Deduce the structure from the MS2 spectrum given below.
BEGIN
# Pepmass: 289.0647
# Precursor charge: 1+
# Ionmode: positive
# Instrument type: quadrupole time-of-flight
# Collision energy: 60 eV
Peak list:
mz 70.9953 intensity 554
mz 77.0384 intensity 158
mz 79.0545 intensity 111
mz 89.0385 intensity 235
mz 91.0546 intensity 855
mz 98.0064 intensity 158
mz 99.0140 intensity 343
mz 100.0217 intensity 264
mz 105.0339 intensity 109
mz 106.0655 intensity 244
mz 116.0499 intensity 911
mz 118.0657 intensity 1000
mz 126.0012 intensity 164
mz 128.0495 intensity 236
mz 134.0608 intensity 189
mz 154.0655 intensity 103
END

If [M+H]+ is correct, the neutral compound is 289.0647 - 1.0073 = 288.0574 Da.
Considering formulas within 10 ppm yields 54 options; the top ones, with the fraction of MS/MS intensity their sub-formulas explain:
C14H12N2O3S +1.9 ppm, 100%
C11H13FN2O4S -2.0 ppm, 98%
C9H13ClN6OS +4.9 ppm, 98%
C8H13N6O2PS +5.5 ppm, 100%
C12H9FN6S -6.7 ppm, 92%
Coverage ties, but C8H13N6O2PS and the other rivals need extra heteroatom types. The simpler C14H12N2O3S is right (+1.9 ppm; RDBE 10).
My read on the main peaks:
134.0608 C8H8NO+, loss of C6H5NO2S
128.0495 C9H6N+, loss of C5H7NO3S
118.0657 C8H8N+, loss of C6H5NO3S
116.0499 C8H6N+, loss of C6H7NO3S
106.0655 C7H8N+, loss of C7H5NO3S
100.0217 C4H6NS+, loss of C10H7NO3
99.0140 C4H5NS+, loss of C10H8NO3
91.0546 C7H7+, loss of C7H6N2O3S; benzyl/tropylium
89.0385 C7H5+, loss of C7H8N2O3S
Substructures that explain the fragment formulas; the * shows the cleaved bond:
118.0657 *C1CN(*)c2ccccc21
116.0499 *C1CN(*)c2ccccc21
100.0217 *c1scnc1C
99.0140 *c1scnc1C
ID: c1(C)ncsc1C(=O)N1CC(C(=O)O)c2ccccc21  FORMULA: C14H12N2O3S
